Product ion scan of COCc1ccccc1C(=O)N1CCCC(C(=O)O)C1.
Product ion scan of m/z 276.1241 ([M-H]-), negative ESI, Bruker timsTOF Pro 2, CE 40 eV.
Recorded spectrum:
# m/z,intensità
200.109,3
144.045,2
132.045,100
131.037,13
104.050,2
102.035,8
